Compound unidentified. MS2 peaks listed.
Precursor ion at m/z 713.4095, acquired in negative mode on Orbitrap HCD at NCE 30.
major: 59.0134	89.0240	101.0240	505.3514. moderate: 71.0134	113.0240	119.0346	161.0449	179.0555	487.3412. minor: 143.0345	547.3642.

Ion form [M+HCOO]-; neutral M computed as 713.4095 - 44.9982 = 668.4113.
Only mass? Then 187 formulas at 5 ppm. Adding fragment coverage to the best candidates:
C38H54F2N4O4 0.0 ppm, 100%
C40H60O6S +0.4 ppm, 100%
C39H58FN2O4P -0.8 ppm, 100%
C36H60O11 -3.4 ppm, 99%
Candidate C36H60O11 preferred (-3.4 ppm, RDBE 7); candidates such as C40H60O6S achieve the same coverage only with more heteroatom kinds.
Annotated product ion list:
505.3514 C30H49O6-, loss of C7H12O7
487.3412 C30H47O5-, loss of C7H14O8
179.0555 C6H11O6-, loss of C31H50O7
119.0346 C4H7O4-, loss of C33H54O9
113.0240 C5H5O3-, loss of C32H56O10; hexuronic-acid or hexose ring fragment
101.0240 C4H5O3-, loss of C33H56O10
89.0240 C3H5O3-, loss of C34H56O10
71.0134 C3H3O2-, loss of C34H58O11
59.0134 C2H3O2-, loss of C35H58O11; acetate or sugar cross-ring ion
Class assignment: Lipids and lipid-like molecules > Prenol lipids > Terpene glycosides
Confirmed: CC(CCC(O)C(C)(C)O)C1CCC2(C)C3CCC4C(C)(C(=O)OC5OC(CO)C(O)C(O)C5O)C(O)CC(O)C45CC35CCC12C (C36H60O11).
